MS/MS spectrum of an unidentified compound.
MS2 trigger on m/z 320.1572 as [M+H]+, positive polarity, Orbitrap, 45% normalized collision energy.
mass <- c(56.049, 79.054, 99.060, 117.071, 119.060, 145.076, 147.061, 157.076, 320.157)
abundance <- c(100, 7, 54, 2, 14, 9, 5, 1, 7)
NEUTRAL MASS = 319.1496
FRAGMENTS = 147.061 C7H9F2O+; 145.076 C9H9N2+; 119.060 C7H7N2+; 99.060 C6H8F+; 79.054 C6H7+; 56.049 C3H6N+
FORMULA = C17H19F2N3O
RDBE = 9
SMILES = O=C(C1CCC(F)(F)CC1)N1CC(n2cnc3ccccc32)C1
